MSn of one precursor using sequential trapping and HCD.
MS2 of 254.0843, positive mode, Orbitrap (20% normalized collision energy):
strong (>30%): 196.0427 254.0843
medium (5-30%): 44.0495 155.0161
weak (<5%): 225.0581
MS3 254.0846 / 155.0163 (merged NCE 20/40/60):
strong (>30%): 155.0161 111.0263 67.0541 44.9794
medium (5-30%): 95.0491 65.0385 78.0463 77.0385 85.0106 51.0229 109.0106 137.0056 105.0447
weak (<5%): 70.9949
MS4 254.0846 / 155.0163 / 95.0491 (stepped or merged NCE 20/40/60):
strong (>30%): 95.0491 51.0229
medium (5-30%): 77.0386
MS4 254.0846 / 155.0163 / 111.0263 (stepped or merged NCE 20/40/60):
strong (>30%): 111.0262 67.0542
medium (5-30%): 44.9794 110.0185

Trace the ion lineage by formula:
C12H16NO3S+, minus C5H9NO gives C7H7O2S+, minus COS gives C6H7O+
C12H16NO3S+, minus C5H9NO gives C7H7O2S+, minus CO2 gives C6H7S+
{"adduct": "[M+H]+", "formula": "C12H15NO3S", "smiles": "O=C(O)c1cc2c(s1)C1(CCNCC1)OCC2"}
